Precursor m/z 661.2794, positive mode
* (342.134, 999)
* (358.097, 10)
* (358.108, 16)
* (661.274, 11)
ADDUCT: [2M+Na]+
FORMULA: C15H18FN5O2
INSTRUMENT: Bruker timsTOF Pro 2
COLLISION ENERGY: 20 eV
CCS: 263.9
